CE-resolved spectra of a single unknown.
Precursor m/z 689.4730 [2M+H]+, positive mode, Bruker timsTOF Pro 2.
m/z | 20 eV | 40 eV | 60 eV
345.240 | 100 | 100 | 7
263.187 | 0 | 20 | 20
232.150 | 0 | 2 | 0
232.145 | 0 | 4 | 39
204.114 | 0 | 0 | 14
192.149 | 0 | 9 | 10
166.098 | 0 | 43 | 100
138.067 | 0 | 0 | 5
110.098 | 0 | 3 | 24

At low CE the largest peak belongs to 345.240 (C18H29N6O+); by high CE, 166.098 (C8H12N3O+) is largest.
Fragments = 345.240 C18H29N6O+; 263.187 C14H23N4O+; 232.145 C13H18N3O+; 204.114 C11H14N3O+; 192.149 C11H18N3+; 166.098 C8H12N3O+; 110.098 C7H12N+
Formula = C18H28N6O
Smiles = CCOc1cncc(N(C)CC2CCCN(C)C2c2cncn2C)n1
